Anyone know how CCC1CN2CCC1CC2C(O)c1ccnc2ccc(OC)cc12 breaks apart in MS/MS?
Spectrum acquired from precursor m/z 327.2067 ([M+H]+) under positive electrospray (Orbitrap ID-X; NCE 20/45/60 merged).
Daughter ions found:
mass: [55.0542,110.0964,160.0757,172.0759,184.0758,186.0915,198.0915,227.1181,253.1338,281.1653,309.1963,327.2064]
rel: [14.2,3.2,6.3,5.8,4.4,4.6,3.0,2.6,2.6,2.2,11.1,100.0]
ann: ["C4H7+","C7H12N+","C10H10NO+","C11H10NO+","C12H10NO+","C12H12NO+","C13H12NO+","C14H15N2O+","C16H17N2O+","C18H21N2O+","C20H25N2O+","C20H27N2O2+"]
